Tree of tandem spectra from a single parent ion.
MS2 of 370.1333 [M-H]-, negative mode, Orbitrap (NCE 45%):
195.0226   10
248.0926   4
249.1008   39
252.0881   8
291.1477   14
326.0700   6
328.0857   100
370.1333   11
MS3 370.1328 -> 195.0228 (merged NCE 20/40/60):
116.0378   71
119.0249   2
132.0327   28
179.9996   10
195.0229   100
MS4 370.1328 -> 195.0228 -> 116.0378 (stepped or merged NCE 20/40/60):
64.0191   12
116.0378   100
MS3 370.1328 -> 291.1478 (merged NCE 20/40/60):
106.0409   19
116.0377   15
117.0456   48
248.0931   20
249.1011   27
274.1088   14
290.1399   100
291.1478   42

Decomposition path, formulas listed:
C18H20N5O2S- -(CH3O2S)-> C17H17N5-
FORMULA	C18H21N5O2S
SMILES	Cc1ncc(-c2ccnc(Nc3ccc(S(C)(=O)=O)cc3)n2)n1C(C)C
